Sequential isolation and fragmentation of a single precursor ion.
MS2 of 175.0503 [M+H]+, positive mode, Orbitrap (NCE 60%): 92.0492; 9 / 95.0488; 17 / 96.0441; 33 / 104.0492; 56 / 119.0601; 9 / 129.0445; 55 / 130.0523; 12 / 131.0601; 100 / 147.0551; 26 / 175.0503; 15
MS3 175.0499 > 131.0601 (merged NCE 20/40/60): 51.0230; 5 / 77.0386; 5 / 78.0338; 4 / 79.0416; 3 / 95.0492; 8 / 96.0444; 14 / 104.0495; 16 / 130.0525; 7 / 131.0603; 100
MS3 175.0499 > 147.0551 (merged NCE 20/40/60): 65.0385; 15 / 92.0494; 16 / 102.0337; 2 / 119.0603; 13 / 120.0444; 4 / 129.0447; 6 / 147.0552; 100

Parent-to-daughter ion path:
C9H7N2O2+ -(CO2)-> C8H7N2+
C9H7N2O2+ -(CO)-> C8H7N2O+
Which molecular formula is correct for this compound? C9H6N2O2
Putative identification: 1,7-NAPHTHYRIDINE-3-CARBOXYLIC ACID
Connectivity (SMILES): O=C(O)c1cnc2cnccc2c1
